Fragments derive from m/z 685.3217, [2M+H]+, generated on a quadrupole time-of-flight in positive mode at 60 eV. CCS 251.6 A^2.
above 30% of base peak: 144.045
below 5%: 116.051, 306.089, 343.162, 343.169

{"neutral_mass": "342.1580", "formula": "C19H22N2O4", "fragments": "144.045 C9H6NO+", "smiles": "O=C(O)C1CCOC1C1CCN(C(=O)c2ccc3[nH]ccc3c2)CC1"}
